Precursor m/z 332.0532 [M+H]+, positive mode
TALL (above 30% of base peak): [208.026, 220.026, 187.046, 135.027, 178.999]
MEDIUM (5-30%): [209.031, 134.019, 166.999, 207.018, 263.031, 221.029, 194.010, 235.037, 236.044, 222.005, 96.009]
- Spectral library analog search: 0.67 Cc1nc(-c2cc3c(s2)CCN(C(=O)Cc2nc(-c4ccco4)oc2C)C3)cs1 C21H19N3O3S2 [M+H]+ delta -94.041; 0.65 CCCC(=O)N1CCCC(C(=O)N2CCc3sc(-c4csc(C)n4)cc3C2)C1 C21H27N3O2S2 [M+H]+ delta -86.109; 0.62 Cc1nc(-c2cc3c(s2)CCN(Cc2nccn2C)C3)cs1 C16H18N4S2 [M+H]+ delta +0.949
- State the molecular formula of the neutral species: C15H13N3O2S2
- What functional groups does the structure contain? amide; thiophene; thiazole
- Name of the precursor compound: 3-[2-(2-methyl-1,3-thiazol-4-yl)-4H,5H,6H,7H-thieno[3,2-c]pyridine-5-carbonyl]-1,2-oxazole
- Putative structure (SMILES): s1c(-c2csc(C)n2)cc2c1CCN(C(=O)c1ccon1)C2
- Instrument: Bruker timsTOF Pro 2
- CE: 40 eV
- CCS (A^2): 182.0
